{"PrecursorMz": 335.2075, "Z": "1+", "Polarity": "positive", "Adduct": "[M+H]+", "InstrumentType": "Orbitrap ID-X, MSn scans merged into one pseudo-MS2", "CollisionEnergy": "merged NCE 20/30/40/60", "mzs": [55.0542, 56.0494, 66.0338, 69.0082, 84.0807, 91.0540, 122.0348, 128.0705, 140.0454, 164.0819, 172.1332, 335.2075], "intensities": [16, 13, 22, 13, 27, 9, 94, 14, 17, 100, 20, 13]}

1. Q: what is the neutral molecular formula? C17H26N4O3
2. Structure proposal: O=C(Nc1cc2n(n1)CCCC2)N1CCC(OC2CCOC2)CC1
